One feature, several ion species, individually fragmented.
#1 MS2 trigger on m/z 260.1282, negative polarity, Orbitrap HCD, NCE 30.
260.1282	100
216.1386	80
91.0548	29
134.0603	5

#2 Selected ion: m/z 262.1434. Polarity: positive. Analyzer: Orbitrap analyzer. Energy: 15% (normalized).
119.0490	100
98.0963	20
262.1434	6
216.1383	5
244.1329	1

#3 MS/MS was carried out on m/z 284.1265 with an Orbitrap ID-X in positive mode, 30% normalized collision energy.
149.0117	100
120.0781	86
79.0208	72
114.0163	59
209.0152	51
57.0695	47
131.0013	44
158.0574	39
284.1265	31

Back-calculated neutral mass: 261.1355 from 260.1282 as [M-H]-, 261.1361 from 262.1434 as [M+H]+, 261.1373 from 284.1265 as [M+Na]+.
{"formula": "C15H19NO3", "fragments": "from the [M+Na]+ precursor, 158.0574 C8H9NNaO+; 120.0781 C6H11NNa+; 57.0695 C4H9+", "smiles": "Cc1ccccc1C(=O)NC1(C(=O)O)CCCCC1", "name": "1-(2-methylbenzamido)cyclohexane-1-carboxylic acid"}
